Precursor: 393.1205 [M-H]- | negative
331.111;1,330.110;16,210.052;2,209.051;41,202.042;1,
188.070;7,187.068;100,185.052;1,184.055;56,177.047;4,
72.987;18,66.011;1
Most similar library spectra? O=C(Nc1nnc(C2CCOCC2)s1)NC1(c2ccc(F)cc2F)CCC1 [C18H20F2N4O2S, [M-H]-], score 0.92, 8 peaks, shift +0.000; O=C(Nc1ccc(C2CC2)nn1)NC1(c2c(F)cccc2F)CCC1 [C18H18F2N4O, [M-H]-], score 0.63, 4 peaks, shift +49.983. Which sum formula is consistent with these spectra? C18H20F2N4O2S. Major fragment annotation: 209.051 C8H9N4OS-, 187.068 C11H8FN2-, 184.055 C7H10N3OS-, 177.047 C9H6FN2O-. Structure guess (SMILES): O=C(Nc1nnc(C2CCOCC2)s1)NC1(c2c(F)cccc2F)CCC1. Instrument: Bruker timsTOF Pro 2. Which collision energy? 40 eV. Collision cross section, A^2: 197.9.
